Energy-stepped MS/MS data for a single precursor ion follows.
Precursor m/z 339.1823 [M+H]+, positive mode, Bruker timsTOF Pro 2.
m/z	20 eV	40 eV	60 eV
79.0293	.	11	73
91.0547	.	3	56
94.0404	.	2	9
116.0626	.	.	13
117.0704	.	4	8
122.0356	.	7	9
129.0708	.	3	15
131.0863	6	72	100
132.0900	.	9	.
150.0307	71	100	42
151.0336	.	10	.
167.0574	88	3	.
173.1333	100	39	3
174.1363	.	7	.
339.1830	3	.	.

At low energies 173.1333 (C13H17+) dominates the spectrum; 131.0863 (C10H11+) does so at high energies.
Formula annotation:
C19H22N4O2
What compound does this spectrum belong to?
N2-[(1R)-7-(propan-2-yl)-1,2,3,4-tetrahydronaphthalen-1-yl]pyrazine-2,3-dicarboxamide
Compound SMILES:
CC(C)c1ccc2c(c1)C(NC(=O)c1nccnc1C(N)=O)CCC2
